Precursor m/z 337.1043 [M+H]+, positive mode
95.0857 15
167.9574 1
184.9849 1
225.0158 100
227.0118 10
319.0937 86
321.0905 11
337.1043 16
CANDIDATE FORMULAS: C16H20N2O2S2 (+1.2 ppm), C10H23Cl2FN4OS (+4.9 ppm), C13H19ClF2N4S (-5.0 ppm), C11H22ClFO8 (-5.1 ppm), C24H13FO (+5.9 ppm); 91 CHNOPSFCl formulas within 10 ppm
FORMULA: C16H20N2O2S2
PRECURSOR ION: C16H21N2O2S2+
RDBE: 8
SMILES: C=CCn1c(SCC2(O)CCCCC2)nc2sccc2c1=O
INSTRUMENT: Bruker timsTOF Pro 2
COLLISION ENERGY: 20 eV
CCS: 175.7
